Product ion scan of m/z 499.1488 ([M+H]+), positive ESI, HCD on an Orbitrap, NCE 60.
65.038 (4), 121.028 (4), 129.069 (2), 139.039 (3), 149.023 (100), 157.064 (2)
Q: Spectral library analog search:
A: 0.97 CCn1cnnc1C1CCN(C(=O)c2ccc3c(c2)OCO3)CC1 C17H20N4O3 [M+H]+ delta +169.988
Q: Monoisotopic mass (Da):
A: 498.1427
Q: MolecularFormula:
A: C28H22N2O7
Q: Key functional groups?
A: ester, amide, methoxy, benzene ring
Q: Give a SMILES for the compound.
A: COc1cc(C=NNC(=O)COc2cccc3ccccc23)ccc1OC(=O)c1ccc2c(c1)OCO2
